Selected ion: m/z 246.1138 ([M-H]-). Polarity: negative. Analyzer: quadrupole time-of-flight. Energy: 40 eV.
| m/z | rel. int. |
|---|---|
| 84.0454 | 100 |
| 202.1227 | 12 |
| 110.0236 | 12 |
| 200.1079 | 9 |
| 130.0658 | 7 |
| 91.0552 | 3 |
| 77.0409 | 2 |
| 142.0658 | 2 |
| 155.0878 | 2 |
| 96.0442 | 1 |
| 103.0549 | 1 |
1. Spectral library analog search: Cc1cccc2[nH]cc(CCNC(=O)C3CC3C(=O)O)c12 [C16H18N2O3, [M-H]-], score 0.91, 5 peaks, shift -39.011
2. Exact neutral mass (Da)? 247.1208
3. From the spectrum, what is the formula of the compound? C14H17NO3
4. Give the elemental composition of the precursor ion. C14H16NO3-
5. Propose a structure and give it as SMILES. O=C(O)C1CC1C(=O)NCCCc1ccccc1
6. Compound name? 2-[(3-phenylpropyl)carbamoyl]cyclopropane-1-carboxylic acid
